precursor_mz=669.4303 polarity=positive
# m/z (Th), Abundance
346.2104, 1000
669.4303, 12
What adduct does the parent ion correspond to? [2M+Na]+. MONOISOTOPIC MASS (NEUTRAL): 323.2209. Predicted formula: C17H29N3O3. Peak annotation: 346.2104 C17H29N3NaO3+. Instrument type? Bruker timsTOF Pro 2. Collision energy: 20/40/60 eV combined. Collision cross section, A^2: 264.6.
